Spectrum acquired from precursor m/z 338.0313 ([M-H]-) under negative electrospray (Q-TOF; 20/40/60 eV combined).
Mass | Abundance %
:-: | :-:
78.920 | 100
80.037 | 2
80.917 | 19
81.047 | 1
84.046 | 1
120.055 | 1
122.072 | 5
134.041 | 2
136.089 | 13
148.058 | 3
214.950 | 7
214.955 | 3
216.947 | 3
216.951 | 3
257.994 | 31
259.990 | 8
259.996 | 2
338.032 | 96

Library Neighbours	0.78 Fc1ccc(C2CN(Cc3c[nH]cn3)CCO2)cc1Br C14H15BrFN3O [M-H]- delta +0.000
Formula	C14H15BrFN3O
Diagnostic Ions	78.920 = bromide
Smiles	Fc1ccc(C2CN(Cc3ncc[nH]3)CCO2)cc1Br
